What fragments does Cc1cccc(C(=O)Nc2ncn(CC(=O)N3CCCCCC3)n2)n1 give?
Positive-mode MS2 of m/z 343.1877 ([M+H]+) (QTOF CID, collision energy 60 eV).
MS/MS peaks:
ABUNDANT [above 30% of base peak]:
92.050
LESS ABUNDANT [5-30%]:
65.039 98.097
Ion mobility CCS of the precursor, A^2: 188.9
